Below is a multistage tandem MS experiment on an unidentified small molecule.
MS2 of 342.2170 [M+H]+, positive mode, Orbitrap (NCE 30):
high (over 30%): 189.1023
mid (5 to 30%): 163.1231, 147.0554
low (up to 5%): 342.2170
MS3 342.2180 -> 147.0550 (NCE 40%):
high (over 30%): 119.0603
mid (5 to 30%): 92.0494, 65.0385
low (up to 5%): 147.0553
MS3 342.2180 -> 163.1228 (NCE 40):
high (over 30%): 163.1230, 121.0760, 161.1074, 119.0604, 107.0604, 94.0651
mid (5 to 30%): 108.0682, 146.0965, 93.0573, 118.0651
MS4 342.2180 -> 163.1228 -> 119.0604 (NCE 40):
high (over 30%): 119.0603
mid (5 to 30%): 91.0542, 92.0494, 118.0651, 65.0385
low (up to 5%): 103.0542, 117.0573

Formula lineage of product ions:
C20H28N3O2+ -(C12H21NO)-> C8H7N2O+
C20H28N3O2+ -(C10H13NO2)-> C10H15N2+ -(C3H8)-> C7H7N2+
- What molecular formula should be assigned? C20H27N3O2
- Best-matching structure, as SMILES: O=C(Nc1ccccc1N1CCCC1)NC1C2CCOC2C12CCC2
